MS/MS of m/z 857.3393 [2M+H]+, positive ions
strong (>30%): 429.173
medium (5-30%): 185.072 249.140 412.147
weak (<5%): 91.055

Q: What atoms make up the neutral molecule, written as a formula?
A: C25H21FN4O2
Q: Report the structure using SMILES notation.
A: Cc1ccc(-c2nn(Cc3ccccc3)cc2C(=O)Nc2ccc(F)c(C(N)=O)c2)cc1
Q: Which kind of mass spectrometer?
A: Bruker timsTOF Pro 2
Q: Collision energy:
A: 40 eV
Q: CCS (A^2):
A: 285.3
